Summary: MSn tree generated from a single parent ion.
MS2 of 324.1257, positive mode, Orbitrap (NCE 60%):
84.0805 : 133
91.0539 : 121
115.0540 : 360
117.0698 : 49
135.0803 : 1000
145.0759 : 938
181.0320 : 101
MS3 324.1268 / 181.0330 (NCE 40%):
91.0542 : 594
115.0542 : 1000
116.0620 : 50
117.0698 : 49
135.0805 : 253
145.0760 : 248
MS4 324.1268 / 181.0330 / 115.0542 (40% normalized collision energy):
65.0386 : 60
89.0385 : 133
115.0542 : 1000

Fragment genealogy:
C16H22NO4S+, minus C7H13NO2 gives C9H9O2S+, minus H2O2S gives C9H7+
Adduct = [M+H]+
Formula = C16H21NO4S
Smiles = O=C(O)CC1CCCCN1S(=O)(=O)c1ccc2c(c1)CCC2
